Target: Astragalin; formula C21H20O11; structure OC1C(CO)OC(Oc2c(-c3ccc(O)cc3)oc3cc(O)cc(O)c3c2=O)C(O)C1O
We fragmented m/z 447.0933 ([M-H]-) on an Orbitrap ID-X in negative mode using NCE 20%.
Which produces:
> 30 %: m/z 447.0916 272.0921
5–30 %: m/z 285.0396 284.0319 174.0029
≤ 5 %: m/z 158.9923
